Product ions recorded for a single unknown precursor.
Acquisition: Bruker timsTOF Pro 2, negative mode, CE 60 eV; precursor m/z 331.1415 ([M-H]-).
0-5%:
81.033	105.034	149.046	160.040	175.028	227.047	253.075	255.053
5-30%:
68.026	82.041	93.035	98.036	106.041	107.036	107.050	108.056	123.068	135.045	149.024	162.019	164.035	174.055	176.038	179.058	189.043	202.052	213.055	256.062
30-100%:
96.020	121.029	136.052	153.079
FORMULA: C16H20N4O4
SMILES: COc1ccc(C(=O)NC2CCOC2c2ncn[nH]2)c(C)c1OC
NAME: 3,4-dimethoxy-2-methyl-N-[(2R,3S)-2-(1H-1,2,4-triazol-5-yl)oxolan-3-yl]benzamide
